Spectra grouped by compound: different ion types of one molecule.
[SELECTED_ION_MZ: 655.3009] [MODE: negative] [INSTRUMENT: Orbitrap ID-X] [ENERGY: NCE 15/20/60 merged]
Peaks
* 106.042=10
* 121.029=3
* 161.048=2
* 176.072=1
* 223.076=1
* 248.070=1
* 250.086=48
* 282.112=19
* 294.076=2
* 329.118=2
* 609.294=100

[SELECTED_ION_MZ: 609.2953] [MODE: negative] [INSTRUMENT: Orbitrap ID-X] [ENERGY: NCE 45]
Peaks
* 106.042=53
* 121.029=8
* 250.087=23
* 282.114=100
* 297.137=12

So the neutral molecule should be 610.3027 from 655.3009 as [M+HCOO]-, 610.3026 from 609.2953 as [M-H]-.
{"formula": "C37H42N2O6", "fragments": "from the [M+HCOO]- precursor, 609.294 C37H41N2O6-, 282.112 C17H16NO3-, 250.086 C16H12NO2-, 106.042 C7H6O-", "smiles": "COc1cc2c(cc1OC)C(Cc1ccc(O)c(Oc3cc4c(cc3OC)CCN(C)C4Cc3ccc(O)cc3)c1)N(C)CC2", "name": "Liensinine", "main_genus": "Nelumbo"}
